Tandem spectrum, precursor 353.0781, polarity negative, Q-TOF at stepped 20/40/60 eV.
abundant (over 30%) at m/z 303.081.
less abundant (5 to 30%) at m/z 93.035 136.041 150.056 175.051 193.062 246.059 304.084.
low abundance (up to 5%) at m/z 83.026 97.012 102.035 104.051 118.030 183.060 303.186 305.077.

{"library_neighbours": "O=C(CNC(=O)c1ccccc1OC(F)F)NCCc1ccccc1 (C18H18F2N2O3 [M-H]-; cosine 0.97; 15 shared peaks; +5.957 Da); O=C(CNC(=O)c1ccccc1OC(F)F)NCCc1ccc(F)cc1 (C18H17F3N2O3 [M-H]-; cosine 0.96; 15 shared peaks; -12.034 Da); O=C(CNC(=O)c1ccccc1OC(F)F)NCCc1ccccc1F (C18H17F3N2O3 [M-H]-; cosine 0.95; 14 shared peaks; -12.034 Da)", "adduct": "[M-H]-", "formula": "C16H16F2N2O3S", "fragments": "303.081 C15H15N2O3S-, 193.062 C9H9N2O3-, 183.060 C8H11N2OS-, 175.051 C9H7N2O2-, 150.056 C8H8NO2-", "smiles": "O=C(CNC(=O)c1ccccc1OC(F)F)NCCc1cccs1"}
